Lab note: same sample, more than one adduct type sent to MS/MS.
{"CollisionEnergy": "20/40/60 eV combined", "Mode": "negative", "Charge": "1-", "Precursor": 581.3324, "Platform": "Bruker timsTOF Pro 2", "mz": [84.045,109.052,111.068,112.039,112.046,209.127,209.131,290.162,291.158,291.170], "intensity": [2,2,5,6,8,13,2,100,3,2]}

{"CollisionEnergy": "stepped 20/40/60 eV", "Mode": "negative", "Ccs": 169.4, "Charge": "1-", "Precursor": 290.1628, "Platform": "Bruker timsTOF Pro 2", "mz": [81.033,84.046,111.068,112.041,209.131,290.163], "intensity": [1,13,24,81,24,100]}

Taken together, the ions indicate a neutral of 291.1698 from 581.3324 as [2M-H]-, 291.1701 from 290.1628 as [M-H]-.
Q: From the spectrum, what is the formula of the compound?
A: C14H21N5O2
Q: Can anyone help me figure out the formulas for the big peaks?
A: from the [2M-H]- precursor, 290.162 C14H20N5O2-, 112.039 C5H6NO2-, 111.068 C4H7N4-
Q: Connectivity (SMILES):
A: C1CCC(N2CC(C(=O)N(C)Cc3nnc[nH]3)CC2=O)C1
